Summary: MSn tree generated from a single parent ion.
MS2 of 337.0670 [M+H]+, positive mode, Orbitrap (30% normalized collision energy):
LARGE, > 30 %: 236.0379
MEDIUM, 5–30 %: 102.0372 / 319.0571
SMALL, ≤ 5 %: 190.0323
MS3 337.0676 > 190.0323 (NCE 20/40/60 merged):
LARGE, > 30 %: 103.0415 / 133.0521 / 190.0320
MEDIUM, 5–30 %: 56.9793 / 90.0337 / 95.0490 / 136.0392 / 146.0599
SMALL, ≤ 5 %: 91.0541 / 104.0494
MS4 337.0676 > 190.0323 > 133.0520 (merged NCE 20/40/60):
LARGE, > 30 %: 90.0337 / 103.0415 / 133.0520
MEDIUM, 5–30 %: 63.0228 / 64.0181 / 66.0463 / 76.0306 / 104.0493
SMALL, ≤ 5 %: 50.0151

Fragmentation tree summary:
C15H17N2O3S2+ -(C5H9NO2S)-> C10H8NOS+
1. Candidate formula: C15H16N2O3S2
2. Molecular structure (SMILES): COc1ccc(-c2nc(C(=O)N3CC[S+]([O-])CC3)cs2)cc1
